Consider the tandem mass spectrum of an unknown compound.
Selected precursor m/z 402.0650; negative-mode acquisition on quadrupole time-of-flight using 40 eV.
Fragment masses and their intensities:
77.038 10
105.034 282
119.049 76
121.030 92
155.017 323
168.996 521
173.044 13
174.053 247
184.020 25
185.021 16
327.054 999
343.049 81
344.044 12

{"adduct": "[M-H]-", "formula": "C17H16F3NO5S", "groups": "carboxylic acid, methoxy, aniline nitrogen, sulfonamide, benzene ring, trifluoromethyl", "smiles": "COc1ccc(CC(=O)O)cc1S(=O)(=O)Nc1ccc(C)c(C(F)(F)F)c1"}
